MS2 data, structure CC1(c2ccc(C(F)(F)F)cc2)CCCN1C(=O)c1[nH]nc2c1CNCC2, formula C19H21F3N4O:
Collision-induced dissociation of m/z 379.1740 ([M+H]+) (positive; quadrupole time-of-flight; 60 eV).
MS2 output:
- major (over 30%): 121.040 [C6H5N2O+]; 150.067 [C7H8N3O+]
- moderate (5 to 30%): 81.045 [C4H5N2+]; 95.061 [C5H7N2+]; 105.045 [C6H5N2+]; 122.072 [C6H8N3+]; 165.052; 185.058 [C10H8F3+]
